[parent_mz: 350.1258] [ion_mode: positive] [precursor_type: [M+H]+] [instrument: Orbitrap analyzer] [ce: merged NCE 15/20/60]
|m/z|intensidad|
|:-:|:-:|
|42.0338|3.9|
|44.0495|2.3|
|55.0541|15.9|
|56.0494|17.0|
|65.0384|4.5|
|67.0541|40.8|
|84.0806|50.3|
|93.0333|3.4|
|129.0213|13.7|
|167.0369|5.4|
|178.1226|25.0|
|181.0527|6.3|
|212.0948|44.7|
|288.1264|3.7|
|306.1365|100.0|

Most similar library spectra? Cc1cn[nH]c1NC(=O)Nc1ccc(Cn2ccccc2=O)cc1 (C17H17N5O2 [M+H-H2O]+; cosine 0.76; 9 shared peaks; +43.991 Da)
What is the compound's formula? C17H20ClN3O3
What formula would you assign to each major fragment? 306.1365 C16H21ClN3O+; 212.0948 C10H15ClN3+; 84.0806 C5H10N+
Diagnostic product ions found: 84.0806 = tetrahydropyridinium (piperidine type)
Predicted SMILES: O=C(O)C1(C(=O)N2CCC(Nc3ncccc3Cl)CC2)CC=CC1
